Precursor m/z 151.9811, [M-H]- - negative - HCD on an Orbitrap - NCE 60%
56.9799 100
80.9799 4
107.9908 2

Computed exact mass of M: 152.9884
Which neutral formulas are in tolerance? C6H3NO2S (-0.5 ppm)
Which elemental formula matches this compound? C6H3NO2S
Annotate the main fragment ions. 80.9799 C4HS-
Which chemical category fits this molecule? Organoheterocyclic compounds > Thiophenes > Thiophene carboxylic acids and derivatives
Compound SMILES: N#Cc1ccc(C(=O)O)s1
